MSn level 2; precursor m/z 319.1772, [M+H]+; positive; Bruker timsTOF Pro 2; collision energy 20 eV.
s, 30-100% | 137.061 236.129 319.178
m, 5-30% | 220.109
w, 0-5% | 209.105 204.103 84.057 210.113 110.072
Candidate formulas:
C16H22N4O3 (+2.3 ppm), C9H19FN10O2 (+7.2 ppm), C13H26N4O3S (-8.3 ppm); 24 CHNOPSFCl formulas within 10 ppm
So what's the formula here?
C16H22N4O3
Give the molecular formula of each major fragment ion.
236.129 C13H18NO3+; 209.105 C9H13N4O2+; 204.103 C12H14NO2+; 137.061 C8H9O2+
Write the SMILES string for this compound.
CCc1oc(C(=O)N2CC(OC)CC2c2nncn2C)cc1C
